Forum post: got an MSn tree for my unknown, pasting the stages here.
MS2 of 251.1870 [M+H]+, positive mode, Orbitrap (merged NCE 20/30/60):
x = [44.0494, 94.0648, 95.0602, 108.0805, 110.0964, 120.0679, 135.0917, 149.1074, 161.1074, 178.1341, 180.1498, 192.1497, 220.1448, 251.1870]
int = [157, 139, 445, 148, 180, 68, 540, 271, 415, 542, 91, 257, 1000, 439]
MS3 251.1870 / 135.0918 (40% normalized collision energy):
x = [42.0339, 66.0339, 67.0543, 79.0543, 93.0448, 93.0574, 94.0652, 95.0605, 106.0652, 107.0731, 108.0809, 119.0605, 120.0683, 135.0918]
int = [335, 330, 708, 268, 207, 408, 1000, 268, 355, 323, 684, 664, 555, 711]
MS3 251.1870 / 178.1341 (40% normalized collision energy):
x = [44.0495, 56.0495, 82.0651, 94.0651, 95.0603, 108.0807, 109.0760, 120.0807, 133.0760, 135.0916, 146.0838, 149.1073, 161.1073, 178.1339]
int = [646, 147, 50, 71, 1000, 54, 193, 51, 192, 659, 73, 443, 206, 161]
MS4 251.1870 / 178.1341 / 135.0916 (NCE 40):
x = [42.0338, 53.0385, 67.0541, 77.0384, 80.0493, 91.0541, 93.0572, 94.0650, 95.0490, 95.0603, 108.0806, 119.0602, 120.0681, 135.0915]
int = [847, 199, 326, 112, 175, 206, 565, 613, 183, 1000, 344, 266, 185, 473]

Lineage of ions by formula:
C13H23N4O+, minus C5H12N2O gives C8H11N2+
C13H23N4O+, minus C3H7NO gives C10H16N3+, minus C2H5N gives C8H11N2+
What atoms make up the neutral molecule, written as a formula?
C13H22N4O
What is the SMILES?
CC(=O)NCC1CCCN(C)C1c1cnn(C)c1
